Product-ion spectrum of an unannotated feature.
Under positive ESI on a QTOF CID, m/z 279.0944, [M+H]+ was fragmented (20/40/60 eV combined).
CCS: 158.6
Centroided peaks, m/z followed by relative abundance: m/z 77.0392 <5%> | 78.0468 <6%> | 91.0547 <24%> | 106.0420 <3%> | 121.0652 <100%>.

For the [M+H]+ case the neutral comes to 279.0944 - 1.0073 = 278.0871 Da.
Mass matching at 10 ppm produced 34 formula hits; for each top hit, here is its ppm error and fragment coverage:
C9H18N4O2S2 0.0 ppm, 100%
C14H12F2N2O2 +1.6 ppm, 100%
C9H10N8O3 -1.7 ppm, 100%
C8H14N4O7 +3.1 ppm, 100%
Both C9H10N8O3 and C14H12F2N2O2 rationalize the MS/MS pattern to the same extent, and the correct formula is C14H12F2N2O2 (+1.6 ppm, RDBE 9).
Going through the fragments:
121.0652 C8H9O+, loss of C6H4F2N2O
91.0547 C7H7+, loss of C7H6F2N2O2; benzyl/tropylium
78.0468 C6H6+, loss of C8H7F2N2O2
Which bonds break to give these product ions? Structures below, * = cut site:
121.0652 *Cc1cccc(OC)c1
91.0547 *Cc1cccc(*)c1
78.0468 *c1cccc(*)c1
Compound: 3,5-difluoro-N-[(3-methoxyphenyl)methyl]pyridine-2-carboxamide. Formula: C14H12F2N2O2. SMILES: COc1cccc(CNC(=O)c2ncc(F)cc2F)c1.
